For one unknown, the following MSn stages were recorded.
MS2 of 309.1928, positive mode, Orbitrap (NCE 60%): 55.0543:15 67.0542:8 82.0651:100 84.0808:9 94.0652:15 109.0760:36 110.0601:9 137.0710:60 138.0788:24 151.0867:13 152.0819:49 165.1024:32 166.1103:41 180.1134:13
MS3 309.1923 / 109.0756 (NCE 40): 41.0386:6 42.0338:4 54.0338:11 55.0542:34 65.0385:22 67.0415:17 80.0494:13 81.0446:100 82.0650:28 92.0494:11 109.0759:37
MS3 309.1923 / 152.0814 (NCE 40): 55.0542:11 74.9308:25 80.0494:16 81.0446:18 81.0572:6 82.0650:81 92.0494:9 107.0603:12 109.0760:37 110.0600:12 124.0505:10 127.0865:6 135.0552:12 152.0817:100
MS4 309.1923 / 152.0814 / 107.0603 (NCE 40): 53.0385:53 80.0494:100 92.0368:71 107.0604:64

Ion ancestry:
C15H25N4O3+, minus C9H16N2O3 gives C6H9N2+
C15H25N4O3+, minus C8H15NO2 gives C7H10N3O+, minus CH3NO gives C6H7N2+
1. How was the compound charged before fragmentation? [M+H]+
2. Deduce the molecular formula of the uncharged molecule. C15H24N4O3
3. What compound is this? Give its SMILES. CCNC(=O)N1CCCCC1c1nnc(C2CCOCC2)o1
